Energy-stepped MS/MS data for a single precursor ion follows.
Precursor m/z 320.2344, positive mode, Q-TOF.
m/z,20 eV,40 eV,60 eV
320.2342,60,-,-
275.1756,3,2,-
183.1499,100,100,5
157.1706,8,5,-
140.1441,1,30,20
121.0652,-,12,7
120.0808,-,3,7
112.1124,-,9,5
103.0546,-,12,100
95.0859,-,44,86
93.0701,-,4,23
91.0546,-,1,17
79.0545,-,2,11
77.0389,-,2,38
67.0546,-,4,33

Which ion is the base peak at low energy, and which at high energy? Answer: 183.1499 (C10H19N2O+) and 103.0546 (C8H7+), respectively.
- Which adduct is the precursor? [M+H]+
- Dominant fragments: 183.1499 C10H19N2O+, 140.1441 C9H18N+, 121.0652 C8H9O+, 103.0546 C8H7+, 95.0859 C7H11+, 93.0701 C7H9+, 91.0546 C7H7+, 79.0545 C6H7+
- Formula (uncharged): C18H29N3O2
- Top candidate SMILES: CN(C)CC1(CNC(=O)NC(CO)c2ccccc2)CCCC1
